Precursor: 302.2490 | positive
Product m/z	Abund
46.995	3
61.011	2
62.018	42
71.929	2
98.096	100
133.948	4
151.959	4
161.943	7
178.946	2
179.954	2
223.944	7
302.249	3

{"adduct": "[M+H]+", "neutral_mass": "301.2406", "formula": "C20H31NO", "fragments": "98.096 C6H12N+", "groups": "alcohol; tertiary amine; benzene ring; piperidine", "smiles": "OC(CCN1CCCCC1)(c1ccccc1)C1CCCCC1", "name": "trihexyphenidyl", "instrument": "Orbitrap ID-X", "collision_energy": "30% (normalized)"}
